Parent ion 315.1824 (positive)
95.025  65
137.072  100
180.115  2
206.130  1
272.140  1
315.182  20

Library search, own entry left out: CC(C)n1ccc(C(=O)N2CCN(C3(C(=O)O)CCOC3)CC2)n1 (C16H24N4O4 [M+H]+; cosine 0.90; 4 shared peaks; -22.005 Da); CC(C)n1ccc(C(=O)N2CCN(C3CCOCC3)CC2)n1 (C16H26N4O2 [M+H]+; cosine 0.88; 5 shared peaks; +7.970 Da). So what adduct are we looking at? [M+H]+. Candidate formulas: C12H25F3N4S (-0.3 ppm), C17H22N4O2 (+2.7 ppm), C12H22F4N4O (+6.8 ppm), C11H27ClN4O4 (+9.7 ppm); 27 CHNOPSFCl formulas within 10 ppm. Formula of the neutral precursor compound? C17H22N4O2. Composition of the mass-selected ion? C17H23N4O2+. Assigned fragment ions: 137.072 C7H9N2O+; 95.025 C4H3N2O+. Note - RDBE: 9. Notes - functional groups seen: amide; phenol; aniline nitrogen; benzene ring; piperazine; pyrazole. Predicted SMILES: CCCn1cc(C(=O)N2CCN(c3ccccc3O)CC2)cn1. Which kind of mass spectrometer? Bruker timsTOF Pro 2. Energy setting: stepped 20/40/60 eV. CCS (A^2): 183.3.
